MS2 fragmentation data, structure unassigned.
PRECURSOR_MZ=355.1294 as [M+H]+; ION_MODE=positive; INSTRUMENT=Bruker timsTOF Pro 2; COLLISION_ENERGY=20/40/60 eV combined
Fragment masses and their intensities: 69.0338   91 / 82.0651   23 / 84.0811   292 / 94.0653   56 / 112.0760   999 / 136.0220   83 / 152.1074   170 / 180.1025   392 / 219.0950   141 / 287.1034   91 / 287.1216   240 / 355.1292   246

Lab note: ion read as [M+H]+, so M = 355.1294 - 1.0073 = 354.1221 Da.
Mass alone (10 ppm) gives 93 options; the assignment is C17H20F2N2O2S, error +2.2 ppm, RDBE 8.
Product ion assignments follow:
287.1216 C16H19N2OS+, loss of CH2F2O
287.1034 C13H17F2N2OS+, loss of C4H4O
219.0950 C12H15N2S+, loss of C5H6F2O2
180.1025 C10H14NO2+, loss of C7H7F2NS
152.1074 C9H14NO+, loss of C8H7F2NOS
136.0220 C7H6NS+, loss of C10H15F2NO2
112.0760 C6H10NO+, loss of C11H11F2NOS
84.0811 C5H10N+, loss of C12H11F2NO2S; tetrahydropyridinium (piperidine type)
69.0338 C4H5O+, loss of C13H16F2N2OS
Structural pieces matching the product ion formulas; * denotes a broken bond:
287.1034 *N1CCC(C(=O)Nc2ccccc2SC(F)F)CC1
180.1025 *C(=O)C1CCN(C(=O)C2CC2)CC1
152.1074 *C1CCN(C(=O)C2CC2)CC1
84.0811 *C1CCN(*)CC1
Taken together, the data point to O=C(Nc1ccccc1SC(F)F)C1CCN(C(=O)C2CC2)CC1 (C17H20F2N2O2S).
